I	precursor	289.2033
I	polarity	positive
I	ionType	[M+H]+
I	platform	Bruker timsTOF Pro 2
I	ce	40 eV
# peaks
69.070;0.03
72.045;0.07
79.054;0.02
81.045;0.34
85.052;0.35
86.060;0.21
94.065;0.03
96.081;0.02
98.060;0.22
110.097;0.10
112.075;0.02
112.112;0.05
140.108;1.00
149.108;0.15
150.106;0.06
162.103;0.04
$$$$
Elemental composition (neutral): C16H24N4O. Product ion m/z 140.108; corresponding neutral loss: C8H11N3. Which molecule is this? 3-cyclopropyl-4-[(4,5-dicyclopropyl-4H-1,2,4-triazol-3-yl)methyl]morpholine. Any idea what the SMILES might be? C1CN(Cc2nnc(C3CC3)n2C2CC2)C(C2CC2)CO1.
